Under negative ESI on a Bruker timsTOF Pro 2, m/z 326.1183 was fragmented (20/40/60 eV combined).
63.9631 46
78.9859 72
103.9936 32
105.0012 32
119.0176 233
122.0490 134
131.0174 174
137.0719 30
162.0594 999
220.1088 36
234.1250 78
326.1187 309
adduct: [M-H]-
formula: C14H21N3O4S
fragments: 234.1250 C12H16N3O2-; 162.0594 C6H12NO2S-; 131.0174 C5H7O2S-; 122.0490 C6H6N2O-; 119.0176 C4H7O2S-
groups: amide; sulfone; methoxy; tertiary amine; pyridine
smiles: COc1ccc(NC(=O)CC2CS(=O)(=O)CCN2C)c(C)n1
name: N-(6-methoxy-2-methylpyridin-3-yl)-2-(4-methyl-1,1-dioxo-1lambda6-thiomorpholin-3-yl)acetamide
